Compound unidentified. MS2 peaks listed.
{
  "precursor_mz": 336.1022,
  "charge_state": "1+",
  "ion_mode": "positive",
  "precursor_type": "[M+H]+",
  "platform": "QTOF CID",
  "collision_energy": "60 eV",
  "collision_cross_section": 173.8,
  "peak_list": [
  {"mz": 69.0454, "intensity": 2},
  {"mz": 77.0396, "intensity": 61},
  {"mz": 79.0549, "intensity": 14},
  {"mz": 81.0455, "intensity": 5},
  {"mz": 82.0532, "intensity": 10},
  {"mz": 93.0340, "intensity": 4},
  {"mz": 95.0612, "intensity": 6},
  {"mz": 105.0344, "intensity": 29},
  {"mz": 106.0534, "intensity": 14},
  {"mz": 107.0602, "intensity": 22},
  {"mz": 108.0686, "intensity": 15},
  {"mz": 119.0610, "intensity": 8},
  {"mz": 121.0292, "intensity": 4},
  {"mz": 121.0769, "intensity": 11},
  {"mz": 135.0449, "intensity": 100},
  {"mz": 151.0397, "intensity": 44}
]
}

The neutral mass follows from [M+H]+ as 336.1022 - 1.0073 = 335.0949 Da.
Taking C15H17N3O4S from the 78 candidates at 10 ppm (+2.8 ppm error, RDBE 9).
With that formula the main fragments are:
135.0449 C8H7O2+, loss of C7H11N3O2S
108.0686 C6H8N2+, loss of C9H10NO4S
107.0602 C6H7N2+, loss of C9H11NO4S
105.0344 C7H5O+, loss of C8H13N3O3S
77.0396 C6H5+, loss of C9H13N3O4S; phenyl
Structural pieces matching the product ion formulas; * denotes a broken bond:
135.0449 *c1cc2c(cc1C)OCO2
108.0686 *CCC(*)c1ncc[nH]1
107.0602 *CCC(*)c1ncc[nH]1
Verdict: Cc1cc2c(cc1S(=O)(=O)N1CCCC1c1ncc[nH]1)OCO2 (formula C15H17N3O4S).
